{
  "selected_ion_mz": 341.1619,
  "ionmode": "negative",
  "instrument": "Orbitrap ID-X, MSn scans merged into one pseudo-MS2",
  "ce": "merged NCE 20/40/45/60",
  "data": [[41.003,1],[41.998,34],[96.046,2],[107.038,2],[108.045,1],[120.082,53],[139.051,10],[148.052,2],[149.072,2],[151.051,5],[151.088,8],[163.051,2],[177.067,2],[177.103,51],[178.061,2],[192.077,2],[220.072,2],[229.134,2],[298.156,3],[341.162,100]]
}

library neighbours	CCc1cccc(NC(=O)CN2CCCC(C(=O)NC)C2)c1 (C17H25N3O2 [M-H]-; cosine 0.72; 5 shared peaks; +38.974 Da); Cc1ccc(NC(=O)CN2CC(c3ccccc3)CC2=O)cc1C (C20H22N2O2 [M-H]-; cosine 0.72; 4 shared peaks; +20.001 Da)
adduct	[M-H]-
candidate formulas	C18H22N4O3 (0.0 ppm), C16H24F2N4S (+0.6 ppm), C10H26N6O5S (+1.9 ppm), C15H31FO3S2 (-2.0 ppm), C17H26O7 (+3.9 ppm); 25 CHNOPSFCl formulas within 5 ppm
formula	C18H22N4O3
fragments	177.103 C10H13N2O-; 120.082 C8H10N-; 41.998 CNO-
groups	amide, tertiary amine, benzene ring, pyrrolidine, pyrimidine
smiles	Cc1cc(C)cc(NC(=O)CN2CCC(c3cc(=O)[nH]c(=O)[nH]3)C2)c1
